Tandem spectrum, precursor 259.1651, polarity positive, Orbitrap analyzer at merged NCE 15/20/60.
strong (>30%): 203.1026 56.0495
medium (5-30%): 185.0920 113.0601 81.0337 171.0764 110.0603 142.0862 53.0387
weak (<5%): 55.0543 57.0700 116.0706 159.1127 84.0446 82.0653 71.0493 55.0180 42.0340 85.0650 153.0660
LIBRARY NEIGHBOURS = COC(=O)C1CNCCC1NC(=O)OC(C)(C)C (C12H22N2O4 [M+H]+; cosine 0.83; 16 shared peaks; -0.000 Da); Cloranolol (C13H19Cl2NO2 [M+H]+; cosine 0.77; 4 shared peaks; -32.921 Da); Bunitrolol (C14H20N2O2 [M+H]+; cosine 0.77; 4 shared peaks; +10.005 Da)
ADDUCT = [M+H]+
CANDIDATE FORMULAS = C12H22N2O4 (-0.5 ppm), C13H23FN2S (+4.7 ppm)
FORMULA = C12H22N2O4
SMILES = COC(=O)C1CN(C(=O)OC(C)(C)C)CCC1N
